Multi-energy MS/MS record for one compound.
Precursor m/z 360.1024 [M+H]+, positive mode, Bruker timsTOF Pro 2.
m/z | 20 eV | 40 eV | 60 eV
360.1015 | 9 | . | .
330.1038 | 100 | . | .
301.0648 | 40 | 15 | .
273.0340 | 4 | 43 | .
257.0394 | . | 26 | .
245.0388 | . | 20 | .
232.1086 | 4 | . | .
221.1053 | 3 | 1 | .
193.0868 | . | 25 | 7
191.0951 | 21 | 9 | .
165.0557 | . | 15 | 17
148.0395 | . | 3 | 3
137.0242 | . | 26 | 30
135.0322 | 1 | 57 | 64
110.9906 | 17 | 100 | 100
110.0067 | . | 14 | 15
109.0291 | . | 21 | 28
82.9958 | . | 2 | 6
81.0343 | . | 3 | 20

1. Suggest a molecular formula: C17H17N3O4S
2. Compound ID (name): N-[4-(3,4-diethoxyphenyl)-1,2,5-oxadiazol-3-yl]thiophene-2-carboxamide
3. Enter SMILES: CCOc1ccc(-c2nonc2NC(=O)c2cccs2)cc1OCC
